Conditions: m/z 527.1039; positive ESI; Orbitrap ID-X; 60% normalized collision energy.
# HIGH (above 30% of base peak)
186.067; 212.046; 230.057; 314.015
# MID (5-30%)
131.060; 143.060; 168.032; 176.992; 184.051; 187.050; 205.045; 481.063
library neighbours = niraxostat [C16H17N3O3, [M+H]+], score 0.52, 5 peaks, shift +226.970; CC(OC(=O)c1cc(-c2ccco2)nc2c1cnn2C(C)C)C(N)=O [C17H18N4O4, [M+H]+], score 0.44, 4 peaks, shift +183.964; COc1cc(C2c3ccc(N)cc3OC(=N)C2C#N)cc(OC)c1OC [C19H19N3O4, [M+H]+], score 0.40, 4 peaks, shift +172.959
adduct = [M+H]+
candidate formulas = C32H15FN2O5 (+0.2 ppm), C24H17ClF2N6O4 (-0.3 ppm), C24H20Cl2F4N4O (+3.0 ppm), C27H16ClF5N4 (-3.3 ppm); 335 CHNOPSFCl formulas within 5 ppm
formula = C24H17ClF2N6O4
fragments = 481.063 C22H12ClF2N6O3+, 212.046 C11H6N3O2+, 186.067 C10H8N3O+, 184.051 C10H6N3O+, 143.060 C9H7N2+
neutral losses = C2H6O (ethanol) to 481.063
smiles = c1(-n2ncc(C(=O)OCC)c2NC(=O)c2cc3nc(-c4ccco4)cc(C(F)(F)Cl)n3n2)ccccc1
name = Mycro3
